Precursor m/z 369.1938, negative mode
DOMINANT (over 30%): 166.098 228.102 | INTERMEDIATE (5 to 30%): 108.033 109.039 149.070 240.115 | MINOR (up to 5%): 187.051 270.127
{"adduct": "[M-H]-", "candidate_formulas": "C17H35FO3S2 (-0.2 ppm), C14H32Cl2N6O (-1.0 ppm), C20H26N4O3 (+1.6 ppm), C17H36Cl2N2S (+9.3 ppm); 56 CHNOPSFCl formulas within 10 ppm", "formula": "C20H26N4O3", "precursor_ion": "C20H25N4O3-", "fragments": "166.098 C8H12N3O-, 109.039 C5H5N2O-, 108.033 C5H4N2O-", "smiles": "CC(=O)NC(C)(C)c1noc(C2CC(=O)N(c3cccc(C(C)C)c3)C2)n1", "instrument": "Bruker timsTOF Pro 2", "collision_energy": "40 eV", "ccs": "205.3"}
